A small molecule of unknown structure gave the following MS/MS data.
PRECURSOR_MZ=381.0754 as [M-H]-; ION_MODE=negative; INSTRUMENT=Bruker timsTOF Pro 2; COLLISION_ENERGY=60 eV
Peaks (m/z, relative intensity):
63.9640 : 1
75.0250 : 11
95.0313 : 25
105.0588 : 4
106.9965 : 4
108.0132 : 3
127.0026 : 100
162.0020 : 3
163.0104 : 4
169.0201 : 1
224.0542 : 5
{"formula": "C17H19FN2O3S2", "smiles": "Cc1ccc(NC(=O)CSc2ccccc2F)cc1S(=O)(=O)N(C)C", "name": "N-[3-(dimethylsulfamoyl)-4-methylphenyl]-2-[(2-fluorophenyl)sulfanyl]acetamide"}
